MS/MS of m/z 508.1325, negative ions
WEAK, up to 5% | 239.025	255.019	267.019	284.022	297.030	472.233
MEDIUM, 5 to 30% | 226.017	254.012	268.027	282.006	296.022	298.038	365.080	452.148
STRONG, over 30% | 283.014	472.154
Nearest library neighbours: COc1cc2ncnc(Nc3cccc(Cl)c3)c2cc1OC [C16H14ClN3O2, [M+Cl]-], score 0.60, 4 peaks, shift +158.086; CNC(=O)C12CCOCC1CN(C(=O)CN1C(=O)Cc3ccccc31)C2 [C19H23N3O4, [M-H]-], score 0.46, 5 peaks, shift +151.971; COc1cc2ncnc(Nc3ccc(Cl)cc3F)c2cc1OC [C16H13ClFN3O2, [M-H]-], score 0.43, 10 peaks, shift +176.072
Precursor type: [M+Cl]-
Anyone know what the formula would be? C23H25ClFN5O3
Main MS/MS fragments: 472.154 C23H24ClFN5O3-; 452.148 C23H23ClN5O3-; 365.080 C19H14ClN4O2-; 282.006 C14H5ClN3O2-
Which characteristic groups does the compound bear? amide; methoxy; tertiary amine; aniline nitrogen; benzene ring; piperidine; pyrimidine
Structure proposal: CNC(=O)CN1CCC(Oc2cc3c(Nc4cccc(Cl)c4F)ncnc3cc2OC)CC1
Annotated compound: Sapitinib
MS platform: Orbitrap ID-X, MSn scans merged into one pseudo-MS2
Which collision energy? NCE 15/20/40/60 merged
